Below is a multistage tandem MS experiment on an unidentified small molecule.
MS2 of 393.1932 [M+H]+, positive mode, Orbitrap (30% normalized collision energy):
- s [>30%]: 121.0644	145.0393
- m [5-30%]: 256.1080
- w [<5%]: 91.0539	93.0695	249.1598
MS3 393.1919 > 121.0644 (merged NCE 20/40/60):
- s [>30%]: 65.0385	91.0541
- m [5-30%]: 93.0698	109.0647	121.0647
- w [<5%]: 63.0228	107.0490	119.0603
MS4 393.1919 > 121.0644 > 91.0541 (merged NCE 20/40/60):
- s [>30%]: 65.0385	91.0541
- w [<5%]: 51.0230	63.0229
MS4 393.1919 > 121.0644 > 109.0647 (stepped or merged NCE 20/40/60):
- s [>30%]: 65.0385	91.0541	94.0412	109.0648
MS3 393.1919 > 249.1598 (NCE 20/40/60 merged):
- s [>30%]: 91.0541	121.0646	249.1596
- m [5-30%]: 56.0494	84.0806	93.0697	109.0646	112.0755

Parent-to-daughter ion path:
C22H25N4O3+ -(C14H16N4O2)-> C8H9O+ -(CH2O)-> C7H7+
C22H25N4O3+ -(C14H16N4O2)-> C8H9O+ -(C)-> C7H9O+
C22H25N4O3+ -(C8H4N2O)-> C14H21N2O2+
Which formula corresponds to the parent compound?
C22H24N4O3
Give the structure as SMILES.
c12cn[nH]c1ccc(C(=O)N1CCCC(C(=O)NCc3ccccc3OC)C1)c2
